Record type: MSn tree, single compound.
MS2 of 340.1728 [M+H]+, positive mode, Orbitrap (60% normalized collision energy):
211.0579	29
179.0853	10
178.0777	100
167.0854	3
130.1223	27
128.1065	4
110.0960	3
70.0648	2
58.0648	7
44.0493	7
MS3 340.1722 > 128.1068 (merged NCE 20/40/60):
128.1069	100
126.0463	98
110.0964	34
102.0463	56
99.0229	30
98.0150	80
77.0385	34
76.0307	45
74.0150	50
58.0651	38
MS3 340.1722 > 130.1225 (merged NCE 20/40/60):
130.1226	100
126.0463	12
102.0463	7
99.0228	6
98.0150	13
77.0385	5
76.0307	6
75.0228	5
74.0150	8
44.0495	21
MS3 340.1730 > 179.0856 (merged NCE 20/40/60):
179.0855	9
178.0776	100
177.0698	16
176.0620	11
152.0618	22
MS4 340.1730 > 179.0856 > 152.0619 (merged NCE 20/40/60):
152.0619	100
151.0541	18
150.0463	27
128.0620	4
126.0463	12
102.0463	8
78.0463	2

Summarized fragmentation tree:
C21H26NOS+ -(C14H12S)-> C7H14NO+
C21H26NOS+ -(C14H10S)-> C7H16NO+
C21H26NOS+ -(C7H15NOS)-> C14H11+ -(C2H3)-> C12H8+
1. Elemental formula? C21H25NOS
2. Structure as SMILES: CN1CCCC(OC2c3ccccc3CSc3ccccc32)CC1
3. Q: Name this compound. 4-(6,11-dihydrodibenzo[b,e]thiepin-11-yloxy)-1-methylazepane
